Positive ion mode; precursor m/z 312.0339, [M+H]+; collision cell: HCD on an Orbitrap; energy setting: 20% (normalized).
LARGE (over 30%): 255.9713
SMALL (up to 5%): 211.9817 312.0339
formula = C12H14BrN3O2
smiles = CC(C)(C)OC(=O)Nc1ccc2ncc(Br)n2c1
